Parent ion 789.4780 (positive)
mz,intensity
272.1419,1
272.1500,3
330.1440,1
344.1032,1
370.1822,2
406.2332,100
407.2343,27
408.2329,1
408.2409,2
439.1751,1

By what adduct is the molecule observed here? [2M+Na]+
What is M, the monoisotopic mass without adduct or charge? 383.2434
Best-fit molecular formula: C20H29N7O
Which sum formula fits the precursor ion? C40H58N14NaO2+
Structure, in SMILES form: CNC(=O)c1nc(C)c(C)c(N2CCC(NCc3cc(C4CCC4)[nH]n3)C2)n1
Instrument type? Bruker timsTOF Pro 2
CE: 40 eV
Collision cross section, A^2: 273.6
